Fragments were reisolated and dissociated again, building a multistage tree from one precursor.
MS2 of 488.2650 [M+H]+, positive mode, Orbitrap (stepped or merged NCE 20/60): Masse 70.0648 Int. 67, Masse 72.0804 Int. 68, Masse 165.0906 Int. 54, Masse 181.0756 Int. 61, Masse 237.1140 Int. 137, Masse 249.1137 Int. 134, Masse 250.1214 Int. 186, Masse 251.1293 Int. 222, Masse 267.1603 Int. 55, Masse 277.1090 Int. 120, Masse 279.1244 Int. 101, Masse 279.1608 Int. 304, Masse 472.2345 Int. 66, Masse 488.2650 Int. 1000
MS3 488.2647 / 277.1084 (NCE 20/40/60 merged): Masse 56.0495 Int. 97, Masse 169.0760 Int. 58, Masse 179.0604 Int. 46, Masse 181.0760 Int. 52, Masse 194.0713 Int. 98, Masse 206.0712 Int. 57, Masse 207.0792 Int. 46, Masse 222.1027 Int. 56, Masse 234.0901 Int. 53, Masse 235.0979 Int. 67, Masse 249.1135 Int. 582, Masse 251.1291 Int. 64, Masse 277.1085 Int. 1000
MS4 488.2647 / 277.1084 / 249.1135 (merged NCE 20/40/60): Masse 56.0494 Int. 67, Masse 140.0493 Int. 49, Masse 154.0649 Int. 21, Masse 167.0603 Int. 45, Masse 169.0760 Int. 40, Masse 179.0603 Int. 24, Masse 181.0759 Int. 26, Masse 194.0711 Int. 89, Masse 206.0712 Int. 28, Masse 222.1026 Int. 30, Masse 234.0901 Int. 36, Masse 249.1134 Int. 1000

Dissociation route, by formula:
C28H34N5O3+, minus C12H21NO2 gives C16H13N4O+, minus CO gives C15H13N4+
{"formula": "C28H33N5O3", "smiles": "CCN(CC)c1ncnc2c(-c3ccccc3)cn(CC(=O)NCCc3ccc(OC)c(OC)c3)c12"}
